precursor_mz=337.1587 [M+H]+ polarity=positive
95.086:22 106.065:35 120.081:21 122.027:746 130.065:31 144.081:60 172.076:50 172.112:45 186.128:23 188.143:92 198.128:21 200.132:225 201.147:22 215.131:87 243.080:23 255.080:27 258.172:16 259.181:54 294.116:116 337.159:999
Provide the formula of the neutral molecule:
C17H24N2O3S
Annotation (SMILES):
CN(CC(=O)N1c2ccccc2C2(C)CCCCC12)S(C)(=O)=O
Which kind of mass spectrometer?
Bruker timsTOF Pro 2
CE:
20/40/60 eV combined
Collision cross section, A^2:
177.3
